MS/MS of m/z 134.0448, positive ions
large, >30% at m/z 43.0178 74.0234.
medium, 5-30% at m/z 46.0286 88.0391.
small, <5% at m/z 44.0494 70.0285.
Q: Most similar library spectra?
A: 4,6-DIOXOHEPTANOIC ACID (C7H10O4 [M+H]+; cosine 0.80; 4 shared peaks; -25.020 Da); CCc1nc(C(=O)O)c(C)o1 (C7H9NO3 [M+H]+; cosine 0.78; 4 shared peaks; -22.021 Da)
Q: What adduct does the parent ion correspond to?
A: [M+H]+
Q: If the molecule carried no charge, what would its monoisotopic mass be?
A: 133.0375
Q: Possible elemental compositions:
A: C4H7NO4 (+0.1 ppm)
Q: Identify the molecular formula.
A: C4H7NO4
Q: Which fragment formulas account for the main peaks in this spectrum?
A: 88.0391 C3H6NO2+, 74.0234 C2H4NO2+, 46.0286 CH4NO+, 44.0494 C2H6N+, 43.0178 C2H3O+
Q: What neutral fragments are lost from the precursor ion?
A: CH2O2 (formic acid (or H2O + CO)) to 88.0391; C2H4O2 (acetic acid) to 74.0234
Q: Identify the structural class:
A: Organic acids and derivatives > Carboxylic acids and derivatives > Amino acids, peptides, and analogues
Q: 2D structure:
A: NC(CC(=O)O)C(=O)O
Q: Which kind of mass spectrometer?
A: Orbitrap ID-X
Q: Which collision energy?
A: 60% (normalized)
